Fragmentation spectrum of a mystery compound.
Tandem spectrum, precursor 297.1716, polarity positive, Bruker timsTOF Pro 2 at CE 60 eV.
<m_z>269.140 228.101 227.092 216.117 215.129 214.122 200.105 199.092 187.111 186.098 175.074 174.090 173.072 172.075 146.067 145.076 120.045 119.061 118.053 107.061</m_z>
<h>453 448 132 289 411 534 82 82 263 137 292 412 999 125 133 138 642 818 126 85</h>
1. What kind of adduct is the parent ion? [M+H]+
2. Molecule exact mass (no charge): 296.1637
3. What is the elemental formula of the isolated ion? C17H21N4O+
4. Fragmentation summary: 269.140 C15H17N4O+, 228.101 C12H12N4O+, 227.092 C12H11N4O+, 215.129 C12H15N4+, 174.090 C11H12NO+, 172.075 C11H10NO+, 120.045 C7H6NO+, 107.061 C6H7N2+
5. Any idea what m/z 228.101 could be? C12H12N4O+
6. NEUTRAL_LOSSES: C2H4 (ethylene) to 269.140
7. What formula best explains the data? C17H20N4O
8. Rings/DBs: 10
9. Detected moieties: amide, benzene ring
10. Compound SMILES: O=C(Nc1ccc(-c2nnc3n2CCCC3)cc1)C1CCC1
11. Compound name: N-(4-{5H,6H,7H,8H-[1,2,4]triazolo[4,3-a]pyridin-3-yl}phenyl)cyclobutanecarboxamide
